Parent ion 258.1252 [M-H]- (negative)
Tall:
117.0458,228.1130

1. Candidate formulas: C14H17N3O2 (+1.5 ppm), C11H18FN3O3 (-2.9 ppm), C9H17F4N3O (+6.6 ppm), C8H19F2N3O4 (-7.3 ppm); 12 CHNOPSFCl formulas within 10 ppm
2. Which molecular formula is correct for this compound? C14H17N3O2
3. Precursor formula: C14H16N3O2-
4. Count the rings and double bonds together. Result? 8
5. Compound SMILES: CC1CCN(C(=O)c2cc3cccnc3[nH]2)C1CO
6. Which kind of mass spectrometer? Bruker timsTOF Pro 2
7. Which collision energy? 40 eV
8. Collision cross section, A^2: 162.5
